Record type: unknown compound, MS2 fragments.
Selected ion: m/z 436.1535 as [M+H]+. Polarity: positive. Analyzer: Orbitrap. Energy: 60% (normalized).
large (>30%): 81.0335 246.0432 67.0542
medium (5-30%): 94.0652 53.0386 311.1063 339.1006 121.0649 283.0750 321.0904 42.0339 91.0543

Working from [M+H]+: M = 436.1535 - 1.0073 = 435.1462 Da.
Candidate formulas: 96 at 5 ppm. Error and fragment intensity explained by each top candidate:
C23H22ClN5O2 0.0 ppm, 100%
C20H25N3O6S -0.4 ppm, 100%
C22H22N5O3P +0.5 ppm, 100%
C18H19F2N7O4 -1.0 ppm, 100%
C21H18FN7O3 +1.6 ppm, 100%
Peak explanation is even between C23H22ClN5O2 and C20H25N3O6S. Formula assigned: C23H22ClN5O2 (0.0 ppm, RDBE 15).
Sub-formulas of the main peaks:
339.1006 C18H16ClN4O+, loss of C5H7NO
94.0652 C6H8N+, loss of C17H15ClN4O2
81.0335 C5H5O+, loss of C18H18ClN5O
67.0542 C5H7+, loss of C18H16ClN5O2
53.0386 C4H5+, loss of C19H18ClN5O2
Proposed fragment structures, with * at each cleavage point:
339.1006 *C(=O)C1CCCN(c2nccn3nc(-c4ccccc4Cl)cc23)C1
81.0335 *Cc1ccco1
Record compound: 1-[2-(2-CHLOROPHENYL)PYRAZOLO[1,5-A]PYRAZIN-4-YL]-N-[(FURAN-2-YL)METHYL]PIPERIDINE-3-CARBOXAMIDE [C23H22ClN5O2] O=C(NCc1ccco1)C1CCCN(c2nccn3nc(-c4ccccc4Cl)cc23)C1
